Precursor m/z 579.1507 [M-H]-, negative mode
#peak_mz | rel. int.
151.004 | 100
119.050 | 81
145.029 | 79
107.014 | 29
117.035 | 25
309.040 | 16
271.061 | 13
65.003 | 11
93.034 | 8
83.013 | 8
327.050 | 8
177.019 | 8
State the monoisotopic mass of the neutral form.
580.1581
State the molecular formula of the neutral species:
C30H28O12
Write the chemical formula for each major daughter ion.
151.004 C7H3O4-; 145.029 C9H5O2-; 119.050 C8H7O-; 117.035 C8H5O-; 107.014 C6H3O2-
Identify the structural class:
Flavonoids / Flavonoid glycosides
Biosynthetic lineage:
Shikimates and Phenylpropanoids > Flavonoids
Which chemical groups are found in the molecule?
ester, ketone, phenol, alcohol, benzene ring
Canonical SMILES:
O=C(C=Cc1ccc(O)cc1)OC1C(O)C(CO)OC(Oc2cc(O)c3c(c2)OC(c2ccc(O)cc2)CC3=O)C1O
Identity:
7-[3-O-(4-Hydroxycinnamoyl)-beta-D-glucopyranosyloxy]-4',5-dihydroxyflavanone
What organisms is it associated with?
Mabea fistulifera, Mabea caudata
MS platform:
Orbitrap ID-X
Collision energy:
NCE 60
